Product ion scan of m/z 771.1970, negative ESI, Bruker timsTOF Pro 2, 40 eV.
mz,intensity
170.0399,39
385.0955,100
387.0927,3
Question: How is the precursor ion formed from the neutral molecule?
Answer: [2M-H]-
Question: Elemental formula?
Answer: C16H17F3N4O2S
Question: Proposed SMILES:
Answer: C1(c2nnc(NC(=O)NC(C)c3cccc(C(F)(F)F)c3)s2)CCCO1
Question: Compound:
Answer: 3-[5-(oxolan-2-yl)-1,3,4-thiadiazol-2-yl]-1-{1-[3-(trifluoromethyl)phenyl]ethyl}urea
